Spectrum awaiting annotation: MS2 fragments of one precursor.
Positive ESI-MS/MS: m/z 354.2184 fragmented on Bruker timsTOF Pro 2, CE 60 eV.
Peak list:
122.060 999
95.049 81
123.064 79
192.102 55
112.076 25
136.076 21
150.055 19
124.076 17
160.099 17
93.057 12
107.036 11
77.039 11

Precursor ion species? [M+H]+. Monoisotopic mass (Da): 353.2103. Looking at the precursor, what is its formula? C21H28N3O2+. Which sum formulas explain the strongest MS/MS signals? 192.102 C11H14NO2+; 122.060 C7H8NO+; 95.049 C6H7O+. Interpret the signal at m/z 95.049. C6H7O+. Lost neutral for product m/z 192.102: C10H14N2. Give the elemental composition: C21H27N3O2. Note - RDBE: 10. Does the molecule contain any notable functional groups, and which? amide; methoxy; tertiary amine; aniline nitrogen; benzene ring; piperazine. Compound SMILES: COc1ccc(NC(=O)CCCN2CCN(c3ccccc3)CC2)cc1.
